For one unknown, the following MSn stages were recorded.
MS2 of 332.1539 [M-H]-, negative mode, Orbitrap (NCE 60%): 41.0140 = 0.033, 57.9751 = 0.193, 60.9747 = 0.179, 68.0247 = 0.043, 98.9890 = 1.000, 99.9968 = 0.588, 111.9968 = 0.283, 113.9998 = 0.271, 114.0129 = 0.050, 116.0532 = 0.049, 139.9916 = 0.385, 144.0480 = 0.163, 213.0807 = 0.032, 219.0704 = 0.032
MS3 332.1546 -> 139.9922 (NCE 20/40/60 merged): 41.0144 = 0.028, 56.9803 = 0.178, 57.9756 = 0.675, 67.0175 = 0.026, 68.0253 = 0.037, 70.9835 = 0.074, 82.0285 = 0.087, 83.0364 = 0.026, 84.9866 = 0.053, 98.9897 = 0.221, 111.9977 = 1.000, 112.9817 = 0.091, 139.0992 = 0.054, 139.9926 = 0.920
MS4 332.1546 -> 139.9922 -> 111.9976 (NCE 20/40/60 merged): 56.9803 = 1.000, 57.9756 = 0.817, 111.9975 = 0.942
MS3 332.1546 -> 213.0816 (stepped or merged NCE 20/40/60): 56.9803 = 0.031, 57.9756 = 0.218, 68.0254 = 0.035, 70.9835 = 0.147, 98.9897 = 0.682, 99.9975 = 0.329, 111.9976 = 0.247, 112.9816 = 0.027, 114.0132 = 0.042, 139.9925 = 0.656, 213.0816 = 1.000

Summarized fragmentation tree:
C16H22N5OS- -(C12H20N2)-> C4H2N3OS- -(CO)-> C3H2N3S-
C16H22N5OS- -(C8H9N)-> C8H13N4OS-
1. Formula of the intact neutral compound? C16H23N5OS
2. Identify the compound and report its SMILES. Cc1ccc(CNn2cnnc2SCC(=O)NC(C)(C)C)cc1
